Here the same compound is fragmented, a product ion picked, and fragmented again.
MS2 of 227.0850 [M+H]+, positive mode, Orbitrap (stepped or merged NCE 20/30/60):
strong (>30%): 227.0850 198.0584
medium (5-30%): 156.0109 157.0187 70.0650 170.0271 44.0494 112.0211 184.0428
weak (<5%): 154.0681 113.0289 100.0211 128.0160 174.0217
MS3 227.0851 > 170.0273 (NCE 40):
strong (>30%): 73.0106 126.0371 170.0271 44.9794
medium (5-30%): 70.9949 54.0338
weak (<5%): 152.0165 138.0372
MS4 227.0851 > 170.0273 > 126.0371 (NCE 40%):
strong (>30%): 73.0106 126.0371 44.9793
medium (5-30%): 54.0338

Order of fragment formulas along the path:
C10H15N2O2S+ -(C3H7N)-> C7H8NO2S+ -(CO2)-> C6H8NS+
1. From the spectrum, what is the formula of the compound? C10H14N2O2S
2. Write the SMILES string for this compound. Cc1nc(C2CCCNC2)sc1C(=O)O
